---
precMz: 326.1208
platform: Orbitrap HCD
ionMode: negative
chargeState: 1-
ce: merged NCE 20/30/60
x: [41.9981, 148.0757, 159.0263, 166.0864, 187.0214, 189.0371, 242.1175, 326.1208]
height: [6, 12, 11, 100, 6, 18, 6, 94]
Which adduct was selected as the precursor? [M-H]-. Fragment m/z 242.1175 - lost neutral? C4H4S. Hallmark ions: 41.9981 = cyanate. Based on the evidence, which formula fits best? C19H21NO2S. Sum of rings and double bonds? 10. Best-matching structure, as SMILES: O=C(NCC(O)c1ccc(-c2cccs2)cc1)C1CC=CCC1.
